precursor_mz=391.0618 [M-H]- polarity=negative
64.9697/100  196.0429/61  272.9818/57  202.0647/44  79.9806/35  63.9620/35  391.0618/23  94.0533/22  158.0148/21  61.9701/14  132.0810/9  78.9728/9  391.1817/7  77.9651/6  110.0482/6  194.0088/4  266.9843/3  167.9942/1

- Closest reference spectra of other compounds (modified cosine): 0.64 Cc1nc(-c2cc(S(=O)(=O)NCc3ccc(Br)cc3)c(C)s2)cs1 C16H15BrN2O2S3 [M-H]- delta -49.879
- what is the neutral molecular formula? C18H20N2O2S3
- So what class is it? Benzene and substituted derivatives / Xylenes
- Give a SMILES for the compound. Cc1ccc(C)c(CNS(=O)(=O)c2cc(-c3csc(C)n3)sc2C)c1
- Name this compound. N-[(2,5-dimethylphenyl)methyl]-2-methyl-5-(2-methyl-1,3-thiazol-4-yl)thiophene-3-sulfonamide
- Which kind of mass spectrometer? Orbitrap ID-X, MSn scans merged into one pseudo-MS2
- Which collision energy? merged NCE 20/30/40/60
